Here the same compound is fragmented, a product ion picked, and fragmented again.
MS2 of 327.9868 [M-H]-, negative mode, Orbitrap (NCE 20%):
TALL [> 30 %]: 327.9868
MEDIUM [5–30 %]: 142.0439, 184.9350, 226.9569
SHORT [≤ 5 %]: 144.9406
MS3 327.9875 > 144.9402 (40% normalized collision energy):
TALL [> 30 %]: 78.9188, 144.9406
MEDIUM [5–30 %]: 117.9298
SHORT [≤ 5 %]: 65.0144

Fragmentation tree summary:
C10H11BrN5OS- -(C7H9N3OS)-> C3H2BrN2-
Formula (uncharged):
C10H12BrN5OS
Can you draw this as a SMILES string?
CC(C)c1nnc(NC(=O)Cn2cc(Br)cn2)s1
